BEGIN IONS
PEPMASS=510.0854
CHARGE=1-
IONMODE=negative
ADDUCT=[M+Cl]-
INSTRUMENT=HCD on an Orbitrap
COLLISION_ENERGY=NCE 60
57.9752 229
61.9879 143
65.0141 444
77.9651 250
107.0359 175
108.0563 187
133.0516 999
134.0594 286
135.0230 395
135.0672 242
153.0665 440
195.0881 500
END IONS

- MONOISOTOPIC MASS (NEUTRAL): 475.1160
- Which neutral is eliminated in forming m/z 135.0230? C15H16ClF2N3O2S
- Deduce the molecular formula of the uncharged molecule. C18H23F2N5O4S2
- Class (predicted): Organosulfur compounds > Thioethers > Aryl thioethers
- Proposed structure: CC(Nc1cc(NS(=O)(=O)N2CCC2)nc(SCc2cccc(F)c2F)n1)C(O)CO
